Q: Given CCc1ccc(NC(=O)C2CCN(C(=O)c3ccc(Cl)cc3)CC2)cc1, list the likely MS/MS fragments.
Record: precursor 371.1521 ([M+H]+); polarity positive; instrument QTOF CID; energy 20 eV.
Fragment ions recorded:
mz,intensity,formula
122.0971,3,C8H12N+
138.9957,50,C7H4ClO+
172.1133,7,C12H14N+
215.1548,4,C14H19N2+
222.0689,77,C12H13ClNO+
250.0638,100,C13H13ClNO2+
371.1528,96,C21H24ClN2O2+
